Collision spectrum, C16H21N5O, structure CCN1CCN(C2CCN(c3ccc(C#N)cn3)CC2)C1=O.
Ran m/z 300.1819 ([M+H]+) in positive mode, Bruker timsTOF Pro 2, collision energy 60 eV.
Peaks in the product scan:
abundant, >30%: [103.029 [C6H3N2+] 132.056 [C7H6N3+]]
less abundant, 5-30%: [76.018 [C5H2N+] 105.045 [C6H5N2+] 130.041 [C7H4N3+] 131.061 [C8H7N2+] 144.056 [C8H6N3+] 158.072 [C9H8N3+]]
low abundance, <5%: [143.048 156.056 [C9H6N3+] 157.063 170.071 [C10H8N3+]]
